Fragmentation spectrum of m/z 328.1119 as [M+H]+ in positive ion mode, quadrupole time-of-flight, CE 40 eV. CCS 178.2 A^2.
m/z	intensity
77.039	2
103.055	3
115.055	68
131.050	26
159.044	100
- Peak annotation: 159.044 C10H7O2+, 131.050 C9H7O+, 115.055 C9H7+
- Is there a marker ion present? 77.039 = phenyl
- What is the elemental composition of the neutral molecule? C17H17N3O2S
- Unsaturation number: 11
- Structural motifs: amide; aniline nitrogen; benzene ring; piperazine; thiazole
- Assigned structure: O=C(C1=Cc2ccccc2OC1)N1CCN(c2nccs2)CC1
